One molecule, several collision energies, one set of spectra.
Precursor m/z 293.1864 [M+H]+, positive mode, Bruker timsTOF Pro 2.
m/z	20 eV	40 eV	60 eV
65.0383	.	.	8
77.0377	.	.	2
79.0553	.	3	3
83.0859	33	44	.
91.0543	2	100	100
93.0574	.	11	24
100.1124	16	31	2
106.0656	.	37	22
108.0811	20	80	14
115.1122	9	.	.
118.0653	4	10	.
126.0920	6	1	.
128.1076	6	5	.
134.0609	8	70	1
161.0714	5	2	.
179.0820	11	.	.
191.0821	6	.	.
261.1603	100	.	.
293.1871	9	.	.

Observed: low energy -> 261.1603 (C15H21N2O2+) base peak; high energy -> 91.0543 (C7H7+) base peak.
- Formula: C16H24N2O3
- Write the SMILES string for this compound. CCCCC(COC)NC(=O)C(=O)Nc1ccccc1C
